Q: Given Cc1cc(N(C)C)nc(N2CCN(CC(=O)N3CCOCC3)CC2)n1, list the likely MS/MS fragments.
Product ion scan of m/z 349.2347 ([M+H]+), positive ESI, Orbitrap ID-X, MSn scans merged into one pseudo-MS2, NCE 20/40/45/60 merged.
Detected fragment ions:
42.0338 = 2 "C2H4N+"; 68.0493 = 3 "C4H6N+"; 70.0650 = 2 "C4H8N+"
80.0493 = 4 "C5H6N+"; 82.0649 = 2 "C5H8N+"; 95.0602 = 8 "C5H7N2+"
107.0602 = 10 "C6H7N2+"; 109.0759 = 7 "C6H9N2+"; 135.0789 = 2 "C7H9N3+"
136.0867 = 4 "C7H10N3+"; 153.1133 = 9 "C7H13N4+"; 154.0972 = 5 "C7H12N3O+"
179.1290 = 100 "C9H15N4+"; 205.1447 = 15 "C11H17N4+"; 234.1712 = 9 "C12H20N5+"
349.2343 = 34 "C17H29N6O2+"
